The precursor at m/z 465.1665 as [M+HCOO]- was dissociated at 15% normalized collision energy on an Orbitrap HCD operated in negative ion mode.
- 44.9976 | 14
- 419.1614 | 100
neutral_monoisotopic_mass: 420.1685
Predicted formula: C24H24N2O5
Fragment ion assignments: 419.1614 C24H23N2O5-
Identify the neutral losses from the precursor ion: CH2O2 (formic acid from the adduct) to 419.1614
Structure, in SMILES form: COc1ccc(CC(=O)Nc2ccc3c(c2)CN(C(=O)c2ccco2)CC3)cc1OC
